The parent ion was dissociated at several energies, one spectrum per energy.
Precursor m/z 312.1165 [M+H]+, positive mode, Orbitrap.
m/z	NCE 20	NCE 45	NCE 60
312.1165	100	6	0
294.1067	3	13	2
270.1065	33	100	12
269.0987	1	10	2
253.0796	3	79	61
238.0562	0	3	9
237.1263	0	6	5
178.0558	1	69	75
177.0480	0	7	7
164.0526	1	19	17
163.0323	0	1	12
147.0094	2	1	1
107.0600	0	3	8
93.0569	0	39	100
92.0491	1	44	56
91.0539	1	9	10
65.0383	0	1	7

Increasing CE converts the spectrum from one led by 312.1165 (C17H18N3OS+) to one led by 93.0569 (C6H7N+).
For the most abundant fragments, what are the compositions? 294.1067 C17H16N3S+; 270.1065 C15H16N3S+; 253.0796 C15H13N2S+; 178.0558 C9H10N2S+; 164.0526 C9H10NS+; 93.0569 C6H7N+; 92.0491 C6H6N+. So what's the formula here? C17H17N3OS. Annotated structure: CC(=O)N(Cc1cccnc1)c1nc2cc(C)c(C)cc2s1.
